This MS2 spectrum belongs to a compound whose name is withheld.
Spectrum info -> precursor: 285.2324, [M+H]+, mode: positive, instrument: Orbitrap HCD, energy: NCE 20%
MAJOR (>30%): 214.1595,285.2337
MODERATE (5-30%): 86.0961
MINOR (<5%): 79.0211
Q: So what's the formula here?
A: C19H28N2
Q: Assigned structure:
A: CN(C)CCCn1c2c(c3ccccc31)CCCCCC2
Q: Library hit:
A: Iprindole
